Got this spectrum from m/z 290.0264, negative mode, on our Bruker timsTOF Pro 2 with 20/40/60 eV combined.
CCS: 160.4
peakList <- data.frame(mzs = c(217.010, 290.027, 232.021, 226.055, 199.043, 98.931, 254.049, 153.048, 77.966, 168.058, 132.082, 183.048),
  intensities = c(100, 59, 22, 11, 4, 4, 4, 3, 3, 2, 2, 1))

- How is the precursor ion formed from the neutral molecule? [M-H]-
- How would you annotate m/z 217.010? C9H10ClO2S-
- Give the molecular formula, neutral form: C11H14ClNO4S
- Groups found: carboxylic acid; sulfonamide; benzene ring; aryl chloride
- Structure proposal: CCCc1ccc(Cl)c(S(=O)(=O)NCC(=O)O)c1
